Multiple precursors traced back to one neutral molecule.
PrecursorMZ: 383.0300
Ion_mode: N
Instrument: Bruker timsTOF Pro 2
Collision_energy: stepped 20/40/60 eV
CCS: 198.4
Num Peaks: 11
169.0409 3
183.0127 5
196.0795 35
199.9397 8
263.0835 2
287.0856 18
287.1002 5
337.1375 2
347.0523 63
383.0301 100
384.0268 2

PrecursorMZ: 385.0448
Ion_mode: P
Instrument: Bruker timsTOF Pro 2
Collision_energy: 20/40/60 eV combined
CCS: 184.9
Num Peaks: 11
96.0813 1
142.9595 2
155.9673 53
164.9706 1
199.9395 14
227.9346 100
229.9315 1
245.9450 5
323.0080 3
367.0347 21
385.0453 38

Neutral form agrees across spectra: 384.0373 from 383.0300 as [M-H]-; 384.0375 from 385.0448 as [M+H]+.
- Empirical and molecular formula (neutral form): C16H17ClN2O3S2
- Annotate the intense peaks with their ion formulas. from the [M+H]+ precursor, 367.0347 C16H16ClN2O2S2+; 323.0080 C14H12ClN2OS2+; 227.9346 C8H3ClNOS2+; 199.9395 C7H3ClNS2+
- So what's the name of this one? 3-{1-[2-(5-chlorothiophen-2-yl)-1,3-thiazole-4-carbonyl]piperidin-3-yl}propanoic acid
- Tentative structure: O=C(O)CCC1CCCN(C(=O)c2csc(-c3ccc(Cl)s3)n2)C1
